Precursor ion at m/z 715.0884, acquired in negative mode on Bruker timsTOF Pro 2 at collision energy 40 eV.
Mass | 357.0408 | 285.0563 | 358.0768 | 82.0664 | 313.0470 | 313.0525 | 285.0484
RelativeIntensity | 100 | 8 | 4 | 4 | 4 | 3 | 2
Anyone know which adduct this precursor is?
[2M-H]-
Give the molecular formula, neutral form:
C15H16Cl2N2O4
DBE:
8
Structure, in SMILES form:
CNC(=O)C1CCC(C(=O)O)N(C(=O)c2cccc(Cl)c2Cl)C1
